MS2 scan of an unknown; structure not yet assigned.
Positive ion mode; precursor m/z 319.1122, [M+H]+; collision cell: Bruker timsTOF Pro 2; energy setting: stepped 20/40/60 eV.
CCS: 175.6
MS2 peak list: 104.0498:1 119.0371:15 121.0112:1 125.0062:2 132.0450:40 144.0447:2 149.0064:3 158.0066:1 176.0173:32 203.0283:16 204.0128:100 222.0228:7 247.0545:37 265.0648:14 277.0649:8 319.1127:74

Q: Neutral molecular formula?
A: C16H18N2O3S
Q: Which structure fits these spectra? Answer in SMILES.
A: CC1CCOCCN1C(=O)c1csc(-c2ccc(O)cc2)n1
